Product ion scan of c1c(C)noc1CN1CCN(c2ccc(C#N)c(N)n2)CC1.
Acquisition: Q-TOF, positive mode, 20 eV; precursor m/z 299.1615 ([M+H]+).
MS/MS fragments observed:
  96.0446(0.042)
  139.0871(0.109)
  161.0827(0.797)
  187.0983(0.102)
  188.0958(0.032)
  203.1167(0.032)
  216.1249(1.000)
  299.1622(0.806)
Ion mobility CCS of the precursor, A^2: 170.5
